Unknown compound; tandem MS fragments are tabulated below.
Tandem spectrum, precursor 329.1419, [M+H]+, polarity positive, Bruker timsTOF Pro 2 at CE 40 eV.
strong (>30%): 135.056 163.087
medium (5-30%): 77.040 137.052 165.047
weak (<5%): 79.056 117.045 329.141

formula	C17H17FN4O2
smiles	CCn1nc(C2CC2)cc1C(=O)N1CC(=O)Nc2c(F)cccc21
